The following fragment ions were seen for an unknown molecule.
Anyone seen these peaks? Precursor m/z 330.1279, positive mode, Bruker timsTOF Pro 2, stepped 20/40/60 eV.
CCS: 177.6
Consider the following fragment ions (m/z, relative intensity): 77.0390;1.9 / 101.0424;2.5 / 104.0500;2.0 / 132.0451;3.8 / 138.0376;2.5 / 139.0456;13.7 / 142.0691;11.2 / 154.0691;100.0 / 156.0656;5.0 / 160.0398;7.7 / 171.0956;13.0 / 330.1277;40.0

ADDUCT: [M+H]+
PRECURSOR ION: C17H20N3O2S+
FRAGMENTS: 171.0956 C8H15N2S+; 160.0398 C9H6NO2+; 154.0691 C8H12NS+; 142.0691 C7H12NS+; 139.0456 C7H9NS+
FORMULA: C17H19N3O2S
RDBE: 10
GROUPS: amide, benzene ring, thiazole
NAME: 2-(1,2-benzoxazol-3-yl)-N-[2-(4-ethyl-5-methyl-1,3-thiazol-2-yl)ethyl]acetamide
SMILES: CCc1nc(CCNC(=O)Cc2noc3ccccc23)sc1C
